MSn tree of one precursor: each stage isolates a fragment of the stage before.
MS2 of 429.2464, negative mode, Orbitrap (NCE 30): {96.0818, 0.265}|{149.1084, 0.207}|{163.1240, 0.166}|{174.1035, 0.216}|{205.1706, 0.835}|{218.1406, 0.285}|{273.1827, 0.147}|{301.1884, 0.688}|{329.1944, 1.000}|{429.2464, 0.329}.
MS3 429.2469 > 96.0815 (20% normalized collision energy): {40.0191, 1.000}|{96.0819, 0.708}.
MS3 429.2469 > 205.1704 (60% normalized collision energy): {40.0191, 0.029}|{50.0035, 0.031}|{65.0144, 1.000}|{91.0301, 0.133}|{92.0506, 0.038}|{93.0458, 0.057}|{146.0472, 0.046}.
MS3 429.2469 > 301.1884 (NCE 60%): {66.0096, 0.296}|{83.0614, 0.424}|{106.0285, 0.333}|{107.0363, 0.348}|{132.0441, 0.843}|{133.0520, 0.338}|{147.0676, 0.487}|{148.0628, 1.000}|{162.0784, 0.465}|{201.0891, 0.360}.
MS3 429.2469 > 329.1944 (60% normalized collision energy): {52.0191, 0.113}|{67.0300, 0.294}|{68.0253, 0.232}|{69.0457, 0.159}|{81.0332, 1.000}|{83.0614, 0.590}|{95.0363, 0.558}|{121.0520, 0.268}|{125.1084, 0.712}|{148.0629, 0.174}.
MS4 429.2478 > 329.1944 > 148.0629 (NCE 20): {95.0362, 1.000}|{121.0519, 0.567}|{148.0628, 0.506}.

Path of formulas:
C19H29N10O2- -(C5H8O2)-> C14H21N10-
Adduct	[M-H]-
Formula	C19H30N10O2
Smiles	n1nc(CN(Cc2cn(CC(=O)O)nn2)Cc2cn(C(C)(C)C)nn2)cn1C(C)(C)C
Name	BTTAA
